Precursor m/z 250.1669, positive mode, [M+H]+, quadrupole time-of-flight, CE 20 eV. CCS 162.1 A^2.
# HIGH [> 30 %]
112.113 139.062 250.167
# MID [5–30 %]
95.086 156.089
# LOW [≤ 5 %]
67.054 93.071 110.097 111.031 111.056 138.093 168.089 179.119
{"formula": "C12H19N5O", "groups": "urea", "smiles": "CCn1cc(NC(=O)N2CC3(CCCC3)C2)nn1"}
